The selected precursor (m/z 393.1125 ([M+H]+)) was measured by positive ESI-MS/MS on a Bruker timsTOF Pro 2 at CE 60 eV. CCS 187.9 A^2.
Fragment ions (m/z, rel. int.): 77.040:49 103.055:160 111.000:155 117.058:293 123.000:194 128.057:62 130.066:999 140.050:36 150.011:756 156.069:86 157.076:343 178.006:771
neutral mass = 392.1040
precursor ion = C21H18ClN4O2+
fragments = 178.006 C9H5ClNO+; 157.076 C10H9N2+; 156.069 C10H8N2+; 150.011 C8H5ClN+; 130.066 C9H8N+; 117.058 C8H7N+; 111.000 C6H4Cl+; 77.040 C6H5+
diagnostic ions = 77.040 = phenyl
formula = C21H17ClN4O2
rdbe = 15
groups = amide, benzene ring, pyrazole, aryl chloride
smiles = Cc1onc(-c2ccccc2Cl)c1C(=O)NCc1ccccc1-n1cccn1
